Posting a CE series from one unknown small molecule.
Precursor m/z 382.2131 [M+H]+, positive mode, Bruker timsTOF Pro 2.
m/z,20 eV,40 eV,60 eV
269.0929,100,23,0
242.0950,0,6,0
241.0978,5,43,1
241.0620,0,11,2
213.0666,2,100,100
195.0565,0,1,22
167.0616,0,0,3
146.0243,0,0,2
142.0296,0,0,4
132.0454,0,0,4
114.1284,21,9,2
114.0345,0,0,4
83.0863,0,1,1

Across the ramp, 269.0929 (C15H13N2O3+) is the base peak at the low end and 213.0666 (C12H9N2O2+) at the high end.
Formula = C22H27N3O3
Smiles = CN(C(=O)c1ccccc1NC(=O)c1coc(C2CCC2)n1)C1CCCCC1
Name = 2-cyclobutyl-N-{2-[cyclohexyl(methyl)carbamoyl]phenyl}-1,3-oxazole-4-carboxamide
